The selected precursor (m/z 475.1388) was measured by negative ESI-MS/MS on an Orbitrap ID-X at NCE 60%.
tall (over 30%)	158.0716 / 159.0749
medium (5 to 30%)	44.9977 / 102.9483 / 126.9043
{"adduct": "[M+HCOO]-", "candidate_formulas": "C13H23N10O3PS (-1.6 ppm), C17H21F3N6O2S (+1.7 ppm), C17H24FN4O6P (-2.7 ppm), C22H23F5OS (+3.8 ppm), C19H22N6O4S (-4.0 ppm); 112 CHNOPSFCl formulas within 5 ppm", "formula": "C17H21F3N6O2S", "precursor_ion": "C18H22F3N6O4S-"}
